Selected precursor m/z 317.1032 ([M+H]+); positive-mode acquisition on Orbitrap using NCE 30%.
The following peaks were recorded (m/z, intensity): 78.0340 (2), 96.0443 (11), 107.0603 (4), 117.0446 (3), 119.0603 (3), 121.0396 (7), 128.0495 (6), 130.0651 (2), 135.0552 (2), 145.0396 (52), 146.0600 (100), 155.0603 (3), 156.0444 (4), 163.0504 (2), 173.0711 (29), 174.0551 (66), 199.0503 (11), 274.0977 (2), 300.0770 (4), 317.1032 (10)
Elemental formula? C18H12N4O2
Structure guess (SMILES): O=C(Nc1cc(-c2ccccn2)no1)c1nccc2ccccc12
So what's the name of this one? N-[3-(PYRIDIN-2-YL)-1,2-OXAZOL-5-YL]ISOQUINOLINE-1-CARBOXAMIDE
